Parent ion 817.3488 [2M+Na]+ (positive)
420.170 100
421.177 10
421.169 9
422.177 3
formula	C22H24FN3O3
instrument	Bruker timsTOF Pro 2
collision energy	60 eV
ccs	273.7
